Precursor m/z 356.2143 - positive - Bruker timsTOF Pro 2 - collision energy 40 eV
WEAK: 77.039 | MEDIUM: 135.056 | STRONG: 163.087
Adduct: [M+H]+
Formula: C21H26FN3O
Fragments: 163.087 C9H11N2O+, 135.056 C7H7N2O+
Rdbe: 10
Smiles: CCn1nc(C(=O)NC2(C(C)(C)c3ccc(F)cc3)CC2)cc1C1CC1
